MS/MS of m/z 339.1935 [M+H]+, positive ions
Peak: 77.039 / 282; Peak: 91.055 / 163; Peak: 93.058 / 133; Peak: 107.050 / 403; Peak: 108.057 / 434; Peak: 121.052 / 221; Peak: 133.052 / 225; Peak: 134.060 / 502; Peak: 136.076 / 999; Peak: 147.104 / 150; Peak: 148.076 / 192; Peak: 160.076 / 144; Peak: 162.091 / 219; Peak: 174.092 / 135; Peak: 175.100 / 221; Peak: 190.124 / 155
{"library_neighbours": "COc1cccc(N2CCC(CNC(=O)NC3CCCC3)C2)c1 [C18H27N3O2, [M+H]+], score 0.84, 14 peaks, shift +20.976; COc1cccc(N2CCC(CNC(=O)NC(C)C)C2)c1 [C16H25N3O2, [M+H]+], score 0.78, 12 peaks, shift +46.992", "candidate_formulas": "C15H31FN2OS2 (+0.1 ppm), C18H22N6O (+2.1 ppm), C13H28FN4O3P (-6.2 ppm); 35 CHNOPSFCl formulas within 10 ppm", "formula": "C18H22N6O", "fragments": "136.076 C8H10NO+; 134.060 C8H8NO+; 107.050 C7H7O+", "diagnostic_ions": "77.039 = phenyl", "groups": "methoxy; aniline nitrogen; benzene ring; piperidine; pyrazole; pyrimidine", "smiles": "COc1cccc(N2CCC(Nc3ncnc4c3cnn4C)CC2)c1", "instrument": "Bruker timsTOF Pro 2", "collision_energy": "60 eV", "ccs": "182.0"}
